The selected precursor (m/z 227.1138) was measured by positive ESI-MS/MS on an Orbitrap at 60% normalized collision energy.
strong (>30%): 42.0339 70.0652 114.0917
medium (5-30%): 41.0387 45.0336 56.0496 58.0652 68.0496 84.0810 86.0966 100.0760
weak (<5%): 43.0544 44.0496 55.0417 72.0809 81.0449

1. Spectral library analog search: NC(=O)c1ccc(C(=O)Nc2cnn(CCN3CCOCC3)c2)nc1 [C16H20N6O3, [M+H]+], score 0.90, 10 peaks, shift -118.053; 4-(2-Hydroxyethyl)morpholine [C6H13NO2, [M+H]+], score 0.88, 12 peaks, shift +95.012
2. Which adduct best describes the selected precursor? [M+H]+
3. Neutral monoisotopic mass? 226.1066
4. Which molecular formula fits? C9H14N4O3
5. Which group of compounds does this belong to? Imidazoles
6. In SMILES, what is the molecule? O=[N+]([O-])c1cncn1CCN1CCOCC1
7. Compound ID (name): Nimorazole
